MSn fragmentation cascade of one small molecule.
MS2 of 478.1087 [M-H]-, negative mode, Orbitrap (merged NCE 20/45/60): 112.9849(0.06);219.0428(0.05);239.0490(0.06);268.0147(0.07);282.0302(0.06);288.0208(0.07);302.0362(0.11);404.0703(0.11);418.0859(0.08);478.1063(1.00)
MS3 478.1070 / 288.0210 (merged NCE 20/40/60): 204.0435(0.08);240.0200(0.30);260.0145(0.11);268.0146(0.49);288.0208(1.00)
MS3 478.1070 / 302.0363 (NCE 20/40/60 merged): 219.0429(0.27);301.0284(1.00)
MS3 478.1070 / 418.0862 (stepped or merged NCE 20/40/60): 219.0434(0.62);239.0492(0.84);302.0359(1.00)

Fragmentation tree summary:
C24H18ClFN5O3-, minus C2H4O2 gives C22H14ClFN5O-
Molecular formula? C24H19ClFN5O3. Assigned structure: N#Cc1ccc(Cn2nc(-c3cc(Cl)c(NCC(O)CO)nc3F)c3ccccc3c2=O)cc1. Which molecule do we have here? HBV-IN-4.
